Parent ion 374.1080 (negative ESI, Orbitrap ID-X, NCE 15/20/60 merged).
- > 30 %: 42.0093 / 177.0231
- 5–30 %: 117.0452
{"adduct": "[M-H]-", "candidate_formulas": "C20H17N5OS (-0.3 ppm), C12H27ClN3O4PS (+1.2 ppm), C15H21NO10 (-3.4 ppm), C17H24ClFNO3P (-3.6 ppm), C12H16ClF2N9O (+4.9 ppm); 52 CHNOPSFCl formulas within 5 ppm", "formula": "C20H17N5OS", "groups": "amide; thioether; benzene ring", "smiles": "O=C(CCSc1nnnn1-c1ccccc1)Nc1cccc2ccccc12"}
